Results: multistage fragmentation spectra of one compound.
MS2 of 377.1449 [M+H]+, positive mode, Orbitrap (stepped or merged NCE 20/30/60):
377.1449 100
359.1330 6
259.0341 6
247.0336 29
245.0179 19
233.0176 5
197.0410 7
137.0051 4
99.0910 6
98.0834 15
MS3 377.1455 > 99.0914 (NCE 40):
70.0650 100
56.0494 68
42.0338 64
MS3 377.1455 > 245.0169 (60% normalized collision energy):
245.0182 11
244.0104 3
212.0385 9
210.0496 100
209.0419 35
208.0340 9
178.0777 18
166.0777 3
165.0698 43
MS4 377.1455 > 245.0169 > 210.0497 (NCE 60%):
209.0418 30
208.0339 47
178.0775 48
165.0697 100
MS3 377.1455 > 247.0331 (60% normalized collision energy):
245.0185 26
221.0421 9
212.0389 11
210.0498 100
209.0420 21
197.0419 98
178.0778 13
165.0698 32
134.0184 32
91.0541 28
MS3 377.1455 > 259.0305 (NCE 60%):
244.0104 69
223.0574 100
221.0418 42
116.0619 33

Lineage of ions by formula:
C20H26ClN2OS+ -(C15H15ClOS)-> C5H11N2+
formula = C20H25ClN2OS
smiles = CC(O)c1cc(Cl)ccc1Sc1ccccc1CN1CCN(C)CC1
